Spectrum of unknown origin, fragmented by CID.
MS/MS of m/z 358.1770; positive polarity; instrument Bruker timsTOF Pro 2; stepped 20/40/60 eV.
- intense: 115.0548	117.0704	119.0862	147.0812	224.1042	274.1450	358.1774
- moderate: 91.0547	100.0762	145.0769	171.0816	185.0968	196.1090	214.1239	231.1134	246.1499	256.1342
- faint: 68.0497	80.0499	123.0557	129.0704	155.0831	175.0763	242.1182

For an [M+H]+ ion, the uncharged species has mass 358.1770 - 1.0073 = 357.1697 Da.
10 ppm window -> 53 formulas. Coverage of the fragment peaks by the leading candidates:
C19H23N3O4 +2.4 ppm, 100%
C13H24N7O3P +5.3 ppm, 100%
C12H20FN9O3 +6.7 ppm, 100%
Tied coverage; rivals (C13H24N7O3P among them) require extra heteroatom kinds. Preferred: C19H23N3O4, +2.4 ppm, RDBE 10.
Fragment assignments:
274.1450 C16H20NO3+, loss of C3H4N2O
224.1042 C10H14N3O3+, loss of C9H10O
147.0812 C10H11O+, loss of C9H13N3O3
117.0704 C9H9+, loss of C10H15N3O4
115.0548 C9H7+, loss of C10H17N3O4
Matched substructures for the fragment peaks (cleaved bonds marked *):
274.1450 *C1CC(OC)CN1C(=O)COc1ccc2c(c1)CCC2
224.1042 *CC(=O)N1CC(OC)CC1c1nnc(C)o1
147.0812 *COc1ccc2c(c1)CCC2
117.0704 *c1ccc2c(c1)CCC2
Formula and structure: C19H23N3O4; COC1CC(c2nnc(C)o2)N(C(=O)COc2ccc3c(c2)CCC3)C1
